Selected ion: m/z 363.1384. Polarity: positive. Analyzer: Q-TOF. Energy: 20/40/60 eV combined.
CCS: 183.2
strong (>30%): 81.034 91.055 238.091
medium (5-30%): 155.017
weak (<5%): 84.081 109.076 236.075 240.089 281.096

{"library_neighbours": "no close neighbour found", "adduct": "[M+H]+", "neutral_mass": "362.1300", "candidate_formulas": "C15H23FN2O5S (-0.1 ppm), C19H18N6S (-0.7 ppm), C18H22N2O4S (+3.0 ppm), C18H22F4OS (-4.5 ppm); 104 CHNOPSFCl formulas within 10 ppm", "formula": "C18H22N2O4S", "fragments": "238.091 C12H16NO2S+; 155.017 C7H7O2S+; 91.055 C7H7+; 84.081 C5H10N+; 81.034 C5H5O+", "smiles": "Cc1ccc(S(=O)(=O)N2CCCCC2C(=O)NCc2ccco2)cc1"}
